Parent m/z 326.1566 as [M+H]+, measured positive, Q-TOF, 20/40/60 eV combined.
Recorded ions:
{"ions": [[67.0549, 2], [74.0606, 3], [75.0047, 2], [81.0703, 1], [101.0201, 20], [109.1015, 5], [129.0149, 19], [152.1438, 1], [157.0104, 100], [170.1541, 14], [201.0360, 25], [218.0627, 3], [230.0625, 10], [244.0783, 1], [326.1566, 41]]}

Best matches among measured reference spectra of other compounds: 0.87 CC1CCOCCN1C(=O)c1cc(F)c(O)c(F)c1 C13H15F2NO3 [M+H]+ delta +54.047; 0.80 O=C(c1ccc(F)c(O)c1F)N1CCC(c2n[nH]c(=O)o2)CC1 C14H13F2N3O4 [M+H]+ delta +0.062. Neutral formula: C17H21F2NO3. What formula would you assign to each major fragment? 201.0360 C9H7F2O3+; 170.1541 C10H20NO+; 157.0104 C7H3F2O2+; 129.0149 C6H3F2O+; 101.0201 C5H3F2+. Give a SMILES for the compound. C1COC(C2CCCCC2)CN1C(=O)c1cc(F)c(O)c(F)c1.
